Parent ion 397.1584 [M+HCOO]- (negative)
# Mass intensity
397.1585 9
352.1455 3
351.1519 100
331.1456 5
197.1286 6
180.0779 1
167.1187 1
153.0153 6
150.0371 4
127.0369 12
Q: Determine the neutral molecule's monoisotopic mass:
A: 352.1598
Q: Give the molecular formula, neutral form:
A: C18H22F2N2O3
Q: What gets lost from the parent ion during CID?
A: CH2O2 (formic acid from the adduct) to 351.1519
Q: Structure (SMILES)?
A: NC(=O)C1CCOC1C1CCN(C(=O)Cc2cccc(F)c2F)CC1
Q: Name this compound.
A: (2R,3S)-2-{1-[2-(2,3-difluorophenyl)acetyl]piperidin-4-yl}oxolane-3-carboxamide
Q: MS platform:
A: Bruker timsTOF Pro 2
Q: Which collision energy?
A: stepped 20/40/60 eV
Q: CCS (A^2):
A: 190.8
